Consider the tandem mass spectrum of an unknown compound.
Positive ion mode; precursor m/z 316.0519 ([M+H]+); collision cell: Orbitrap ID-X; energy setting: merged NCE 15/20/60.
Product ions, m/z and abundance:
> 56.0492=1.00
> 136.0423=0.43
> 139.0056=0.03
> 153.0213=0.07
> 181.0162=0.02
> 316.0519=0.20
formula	C12H14ClN3O3S
smiles	c1(-c2noc(C(N)CCS(C)(=O)=O)n2)ccc(Cl)cc1
